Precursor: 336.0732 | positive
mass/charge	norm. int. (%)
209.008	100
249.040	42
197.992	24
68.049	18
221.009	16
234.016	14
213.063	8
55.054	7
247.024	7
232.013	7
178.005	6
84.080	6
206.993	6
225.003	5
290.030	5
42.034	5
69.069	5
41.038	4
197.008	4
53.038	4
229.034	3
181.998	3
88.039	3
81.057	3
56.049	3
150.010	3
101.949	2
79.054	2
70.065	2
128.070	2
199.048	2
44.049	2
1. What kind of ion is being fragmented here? [M+H]+
2. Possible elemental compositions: C11H12F3N5O2S (-1.4 ppm), C16H9N5O4 (+1.4 ppm), C13H13ClF3N3O2 (+3.2 ppm), C8H13F4N5O3S (-4.8 ppm); 40 CHNOPSFCl formulas within 5 ppm
3. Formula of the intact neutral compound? C13H13ClF3N3O2
4. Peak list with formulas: 249.040 C10H9ClF3N2+; 247.024 C10H7ClF3N2+; 232.013 C10H6ClF3N+; 221.009 C8H5ClF3N2+; 213.063 C10H8F3N2+; 209.008 C7H5ClF3N2+; 68.049 C4H6N+; 55.054 C4H7+
5. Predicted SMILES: O=C1OCCN1C1CCN(c2ncc(C(F)(F)F)cc2Cl)C1
6. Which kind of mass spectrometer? Orbitrap ID-X
7. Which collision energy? NCE 60
